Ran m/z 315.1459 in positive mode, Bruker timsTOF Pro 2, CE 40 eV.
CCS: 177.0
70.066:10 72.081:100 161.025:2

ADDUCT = [M+H]+
NEUTRAL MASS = 314.1379
FORMULA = C16H18N4O3
GROUPS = amide, phenol, tertiary amine, benzene ring, furan, pyrazole
SMILES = c1c(O)ccc2c(C(=O)Nc3ccn(CCN(C)C)n3)coc12
